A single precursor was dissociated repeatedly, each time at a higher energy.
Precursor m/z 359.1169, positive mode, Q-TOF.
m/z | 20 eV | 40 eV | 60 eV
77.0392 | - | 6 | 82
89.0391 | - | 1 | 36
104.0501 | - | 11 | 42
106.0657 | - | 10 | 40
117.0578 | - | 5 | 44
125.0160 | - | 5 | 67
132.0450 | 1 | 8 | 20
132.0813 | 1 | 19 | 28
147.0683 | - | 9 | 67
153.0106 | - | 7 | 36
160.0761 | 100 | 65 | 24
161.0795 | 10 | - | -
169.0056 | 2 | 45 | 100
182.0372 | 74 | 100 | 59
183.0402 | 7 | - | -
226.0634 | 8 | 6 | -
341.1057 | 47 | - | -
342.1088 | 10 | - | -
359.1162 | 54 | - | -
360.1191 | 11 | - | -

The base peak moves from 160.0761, C10H10NO+, at the lowest energy to 169.0056, C8H6ClO2+, at the highest.
Question: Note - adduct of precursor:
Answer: [M+H]+
Question: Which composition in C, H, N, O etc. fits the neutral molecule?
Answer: C19H19ClN2O3
Question: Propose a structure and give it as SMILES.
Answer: CN(Cc1c(Cl)cccc1C(=O)O)C1CCN(c2ccccc2)C1=O
Question: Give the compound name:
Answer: 3-chloro-2-{[methyl(2-oxo-1-phenylpyrrolidin-3-yl)amino]methyl}benzoic acid
